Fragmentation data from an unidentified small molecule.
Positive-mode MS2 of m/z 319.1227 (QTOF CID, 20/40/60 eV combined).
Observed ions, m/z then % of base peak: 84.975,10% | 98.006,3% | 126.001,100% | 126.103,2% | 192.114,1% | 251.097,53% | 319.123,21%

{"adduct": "[M+H]+", "neutral_mass": "318.1150", "precursor_ion": "C15H19N4O2S+", "fragments": "251.097 C11H15N4OS+; 126.001 C5H4NOS+; 98.006 C4H4NS+", "formula": "C15H18N4O2S", "rdbe": "9", "groups": "amide, piperidine", "smiles": "n1oc(C2CC2)nc1C1CCCN(C(=O)c2csnc2C)C1"}
